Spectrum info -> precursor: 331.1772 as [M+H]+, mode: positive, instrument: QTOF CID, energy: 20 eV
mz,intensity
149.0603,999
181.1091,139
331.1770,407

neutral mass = 330.1692
precursor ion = C17H23N4O3+
fragments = 181.1091 C8H13N4O+; 149.0603 C9H9O2+
formula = C17H22N4O3
rdbe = 9
groups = methoxy, tertiary amine, benzene ring, pyrrolidine
smiles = COC1CC(c2nc(C)n[nH]2)N(Cc2ccc3c(c2)OCCO3)C1
